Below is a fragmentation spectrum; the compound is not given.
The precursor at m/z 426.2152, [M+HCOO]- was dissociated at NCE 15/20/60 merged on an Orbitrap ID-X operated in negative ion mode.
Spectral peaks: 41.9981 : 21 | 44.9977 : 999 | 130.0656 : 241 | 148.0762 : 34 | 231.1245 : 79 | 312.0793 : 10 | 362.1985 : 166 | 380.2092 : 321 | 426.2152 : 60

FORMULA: C21H27N5O2
SMILES: CN1CCN(c2ccc(CNC(=O)NC3c4ccccc4CC3O)cn2)CC1
